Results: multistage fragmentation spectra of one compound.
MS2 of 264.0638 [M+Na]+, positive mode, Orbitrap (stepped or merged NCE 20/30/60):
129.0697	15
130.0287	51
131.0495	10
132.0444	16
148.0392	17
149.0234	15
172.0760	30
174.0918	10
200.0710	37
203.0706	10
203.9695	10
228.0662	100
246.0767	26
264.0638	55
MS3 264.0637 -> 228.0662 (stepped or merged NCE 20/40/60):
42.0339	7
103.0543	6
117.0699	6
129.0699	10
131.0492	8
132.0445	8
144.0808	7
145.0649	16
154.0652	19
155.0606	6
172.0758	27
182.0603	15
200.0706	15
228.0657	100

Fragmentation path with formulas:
C14H11NNaO3+ -(CHNa)-> C13H10NO3+
formula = C14H11NO3
smiles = CC1(C)C(=O)NC2=C1C(=O)C(=O)c1ccccc12
